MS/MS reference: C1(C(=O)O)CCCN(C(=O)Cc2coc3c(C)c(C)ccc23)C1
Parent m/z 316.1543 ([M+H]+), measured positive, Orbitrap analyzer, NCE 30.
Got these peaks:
84.081:315 112.076:415 128.071:187 130.086:999 159.081:657 174.076:42 187.076:725 199.076:68 270.149:95 298.145:40 316.155:70
